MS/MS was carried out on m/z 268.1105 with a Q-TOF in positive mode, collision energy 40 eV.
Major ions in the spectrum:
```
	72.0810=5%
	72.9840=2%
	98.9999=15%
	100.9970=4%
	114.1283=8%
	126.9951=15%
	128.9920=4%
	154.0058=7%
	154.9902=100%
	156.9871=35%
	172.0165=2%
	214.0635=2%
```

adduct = [M+H]+
formula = C14H18ClNO2
precursor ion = C14H19ClNO2+
fragments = 154.9902 C7H4ClO2+, 154.0058 C7H5ClNO+, 126.9951 C6H4ClO+, 114.1283 C7H16N+, 98.9999 C5H4Cl+, 72.0810 C4H10N+
groups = amide; phenol; benzene ring; aryl chloride
smiles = CCCN(CC1CC1)C(=O)c1ccc(Cl)cc1O
name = 4-chloro-N-(cyclopropylmethyl)-2-hydroxy-N-propylbenzamide
